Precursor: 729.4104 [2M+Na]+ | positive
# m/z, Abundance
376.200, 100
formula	C21H27N3O2
fragments	376.200 C21H27N3NaO2+
instrument	Bruker timsTOF Pro 2
collision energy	40 eV
ccs	269.6
